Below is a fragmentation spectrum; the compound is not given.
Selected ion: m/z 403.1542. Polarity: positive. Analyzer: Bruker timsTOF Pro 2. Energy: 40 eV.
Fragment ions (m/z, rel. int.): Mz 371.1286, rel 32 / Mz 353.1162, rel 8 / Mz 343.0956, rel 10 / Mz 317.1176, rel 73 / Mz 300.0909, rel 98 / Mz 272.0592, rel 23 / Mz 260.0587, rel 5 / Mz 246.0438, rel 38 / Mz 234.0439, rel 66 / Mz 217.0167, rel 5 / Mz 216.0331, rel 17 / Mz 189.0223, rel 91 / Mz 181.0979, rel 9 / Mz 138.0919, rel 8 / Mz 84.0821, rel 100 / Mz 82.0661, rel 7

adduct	[M+H]+
formula	C20H23ClN4O3
smiles	COCCC(=O)N1CCC(NC(=O)c2ccnc(-c3ccc(Cl)cc3)n2)CC1
